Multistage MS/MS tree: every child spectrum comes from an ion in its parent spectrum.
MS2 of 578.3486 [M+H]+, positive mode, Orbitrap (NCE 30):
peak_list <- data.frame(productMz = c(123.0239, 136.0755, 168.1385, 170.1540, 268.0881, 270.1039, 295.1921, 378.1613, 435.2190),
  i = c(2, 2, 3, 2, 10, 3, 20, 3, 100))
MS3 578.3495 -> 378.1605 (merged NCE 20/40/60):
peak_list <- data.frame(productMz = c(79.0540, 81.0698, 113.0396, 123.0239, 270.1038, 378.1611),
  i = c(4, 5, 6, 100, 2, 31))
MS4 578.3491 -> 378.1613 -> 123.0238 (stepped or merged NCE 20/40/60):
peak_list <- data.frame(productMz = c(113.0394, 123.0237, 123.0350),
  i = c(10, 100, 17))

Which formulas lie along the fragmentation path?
C33H45FN5O3+ -(C11H24N2O)-> C22H21FN3O2+ -(C15H17N3O)-> C7H4FO+
1. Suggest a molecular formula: C33H44FN5O3
2. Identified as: Belizatinib
3. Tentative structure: CC(C)NC(=O)C1CCC(n2c(NC(=O)c3ccc(F)cc3)nc3ccc(CN4CCC(C(C)(C)O)CC4)cc32)CC1
